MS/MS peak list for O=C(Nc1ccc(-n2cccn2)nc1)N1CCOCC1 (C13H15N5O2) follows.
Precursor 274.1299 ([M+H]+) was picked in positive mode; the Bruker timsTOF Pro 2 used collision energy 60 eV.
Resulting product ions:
ABUNDANT (over 30%): 91.030 [C5H3N2+],117.058,119.025 [C6H3N2O+],158.049
LESS ABUNDANT (5 to 30%): 76.019 [C5H2N+],78.034 [C5H4N+],89.039,90.047,103.042,104.050,105.045 [C6H5N2+],116.051,130.053,133.040 [C7H5N2O+],160.051 [C8H6N3O+],187.062 [C9H7N4O+]
Collision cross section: 164.3
